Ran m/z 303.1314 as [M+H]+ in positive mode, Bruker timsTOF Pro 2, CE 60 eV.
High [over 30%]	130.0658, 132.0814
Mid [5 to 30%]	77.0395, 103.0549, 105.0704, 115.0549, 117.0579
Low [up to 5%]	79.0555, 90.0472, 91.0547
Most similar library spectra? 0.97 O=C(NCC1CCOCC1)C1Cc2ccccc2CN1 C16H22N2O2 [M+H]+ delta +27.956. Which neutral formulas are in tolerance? C14H17F3N2O2 (-0.3 ppm), C12H22N4OS2 (+2.1 ppm), C9H18ClF3N6 (+2.5 ppm), C17H16F2N2O (+3.5 ppm), C11H18F4N2O3 (-4.1 ppm); 39 CHNOPSFCl formulas within 10 ppm. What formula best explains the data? C17H16F2N2O. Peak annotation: 117.0579 C8H7N+, 105.0704 C8H9+, 91.0547 C7H7+. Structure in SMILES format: O=C(Nc1cccc(C(F)F)c1)C1Cc2ccccc2CN1.
